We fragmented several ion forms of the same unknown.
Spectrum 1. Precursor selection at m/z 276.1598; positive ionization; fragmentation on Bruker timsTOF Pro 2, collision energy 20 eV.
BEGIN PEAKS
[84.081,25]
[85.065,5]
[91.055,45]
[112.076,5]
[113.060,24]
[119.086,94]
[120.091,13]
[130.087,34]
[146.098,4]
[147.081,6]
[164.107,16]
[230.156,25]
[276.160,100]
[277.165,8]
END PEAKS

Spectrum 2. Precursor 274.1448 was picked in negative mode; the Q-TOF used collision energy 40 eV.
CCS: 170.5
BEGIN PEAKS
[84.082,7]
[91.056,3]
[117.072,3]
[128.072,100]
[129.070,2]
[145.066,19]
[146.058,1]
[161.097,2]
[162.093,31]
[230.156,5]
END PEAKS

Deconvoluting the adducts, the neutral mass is 275.1525 from 276.1598 as [M+H]+, 275.1521 from 274.1448 as [M-H]-.
FORMULA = C16H21NO3
FRAGMENTS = from the [M-H]- precursor, 230.156 C15H20NO-, 162.093 C10H12NO-, 145.066 C10H9O-, 128.072 C6H10NO2-, 84.082 C5H10N-
SMILES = CC(Cc1ccccc1)C(=O)NC(C)(C(=O)O)C1CC1
